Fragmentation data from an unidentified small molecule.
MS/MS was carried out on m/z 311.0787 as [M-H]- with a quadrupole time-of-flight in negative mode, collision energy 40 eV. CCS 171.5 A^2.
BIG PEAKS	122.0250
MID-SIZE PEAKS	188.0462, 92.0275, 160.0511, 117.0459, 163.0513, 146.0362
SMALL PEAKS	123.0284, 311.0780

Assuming [M-H]-, what neutral mass results? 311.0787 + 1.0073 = 312.0860 Da.
Accurate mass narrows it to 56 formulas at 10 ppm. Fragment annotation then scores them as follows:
C15H12N4O4 +0.4 ppm, 100%
C10H13ClN8O2 +3.1 ppm, 100%
C12H13FN4O5 -3.3 ppm, 100%
C9H13N8O3P +3.7 ppm, 100%
C13H17N2O5P -4.9 ppm, 100%
Candidate C15H12N4O4 preferred (+0.4 ppm, RDBE 12); candidates such as C10H13ClN8O2 achieve the same coverage only with more heteroatom kinds.
Assign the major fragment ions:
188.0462 C9H6N3O2-, loss of C6H5NO2
160.0511 C8H6N3O-, loss of C7H5NO3
146.0362 C7H4N3O-, loss of C8H7NO3
122.0250 C6H4NO2-, loss of C9H7N3O2
117.0459 C7H5N2-, loss of C8H6N2O4
Annotation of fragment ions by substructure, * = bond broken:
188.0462 *C(=O)Nc1ncnc2oc(C)c(C)c12
160.0511 *Nc1ncnc2oc(C)c(C)c12
122.0250 *c1ccc([N+](=O)[O-])cc1
Candidate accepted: Cc1oc2ncnc(NC(=O)c3ccc([N+](=O)[O-])cc3)c2c1C, C15H12N4O4.
